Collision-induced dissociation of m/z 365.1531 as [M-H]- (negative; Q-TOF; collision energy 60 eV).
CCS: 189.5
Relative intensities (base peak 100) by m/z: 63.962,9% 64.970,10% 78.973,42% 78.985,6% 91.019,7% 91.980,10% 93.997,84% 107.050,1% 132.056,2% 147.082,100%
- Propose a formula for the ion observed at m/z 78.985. CH3O2S-
- m/z 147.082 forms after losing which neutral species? C8H14N2O3S
- Formula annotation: C18H26N2O4S
- Which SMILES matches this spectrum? CC1(C)COc2c(C(=O)N3CCC(CNS(C)(=O)=O)CC3)cccc21
- Compound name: N-{[1-(3,3-dimethyl-2,3-dihydro-1-benzofuran-7-carbonyl)piperidin-4-yl]methyl}methanesulfonamide
